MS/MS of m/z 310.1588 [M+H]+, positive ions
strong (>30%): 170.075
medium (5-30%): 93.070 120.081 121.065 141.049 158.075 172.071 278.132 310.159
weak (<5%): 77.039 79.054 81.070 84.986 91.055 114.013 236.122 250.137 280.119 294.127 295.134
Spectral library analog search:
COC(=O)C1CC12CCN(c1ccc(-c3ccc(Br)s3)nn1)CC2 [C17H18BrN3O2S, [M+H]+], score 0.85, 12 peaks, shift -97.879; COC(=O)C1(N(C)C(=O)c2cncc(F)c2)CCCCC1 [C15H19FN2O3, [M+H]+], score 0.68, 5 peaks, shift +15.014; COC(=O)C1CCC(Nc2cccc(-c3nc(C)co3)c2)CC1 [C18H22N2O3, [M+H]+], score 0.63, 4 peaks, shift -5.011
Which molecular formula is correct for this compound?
C15H23N3O2S
What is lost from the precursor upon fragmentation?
CH4O (methanol) to 278.132
Double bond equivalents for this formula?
6
Write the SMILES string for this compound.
COC(=O)C1CC12CCN(c1nnc(C(C)(C)C)s1)CC2
MS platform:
Bruker timsTOF Pro 2
Collision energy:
40 eV
Collision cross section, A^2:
177.3
